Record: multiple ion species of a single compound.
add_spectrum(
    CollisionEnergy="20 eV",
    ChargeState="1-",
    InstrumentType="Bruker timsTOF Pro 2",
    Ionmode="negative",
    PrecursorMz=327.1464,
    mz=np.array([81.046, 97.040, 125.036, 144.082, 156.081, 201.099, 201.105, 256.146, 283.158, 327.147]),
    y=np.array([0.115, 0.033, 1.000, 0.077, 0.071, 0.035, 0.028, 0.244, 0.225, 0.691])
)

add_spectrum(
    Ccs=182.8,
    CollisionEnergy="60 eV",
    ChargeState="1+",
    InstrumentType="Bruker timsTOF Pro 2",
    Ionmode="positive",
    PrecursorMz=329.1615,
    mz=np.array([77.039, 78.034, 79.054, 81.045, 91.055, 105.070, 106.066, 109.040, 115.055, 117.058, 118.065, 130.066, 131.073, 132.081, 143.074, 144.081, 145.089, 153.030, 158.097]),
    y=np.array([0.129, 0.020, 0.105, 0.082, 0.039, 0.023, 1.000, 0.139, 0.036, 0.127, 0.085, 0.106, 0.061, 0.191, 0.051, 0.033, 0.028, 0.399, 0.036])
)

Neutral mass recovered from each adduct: 328.1537 from 327.1464 as [M-H]-, 328.1542 from 329.1615 as [M+H]+.
Anyone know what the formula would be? C17H20N4O3
Assign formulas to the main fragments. from the [M+H]+ precursor, 153.030 C6H5N2O3+; 132.081 C9H10N+; 109.040 C5H5N2O+; 106.066 C7H8N+; 77.039 C6H5+
Structure, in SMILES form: Cn1nc(C(=O)O)cc1C(=O)NCCC1CCc2ccccc2N1
Compound: 1-methyl-5-{[2-(1,2,3,4-tetrahydroquinolin-2-yl)ethyl]carbamoyl}-1H-pyrazole-3-carboxylic acid
